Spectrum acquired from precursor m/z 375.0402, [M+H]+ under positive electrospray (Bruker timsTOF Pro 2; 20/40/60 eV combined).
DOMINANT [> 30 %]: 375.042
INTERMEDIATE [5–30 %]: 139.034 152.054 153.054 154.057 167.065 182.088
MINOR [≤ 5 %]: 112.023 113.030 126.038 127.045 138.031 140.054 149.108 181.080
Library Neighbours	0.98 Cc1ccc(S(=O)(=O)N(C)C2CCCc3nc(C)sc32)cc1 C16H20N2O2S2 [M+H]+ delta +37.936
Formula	C15H16ClFN2O2S2
Smiles	c1(S(=O)(=O)N(C)C2CCCc3nc(C)sc32)ccc(Cl)cc1F
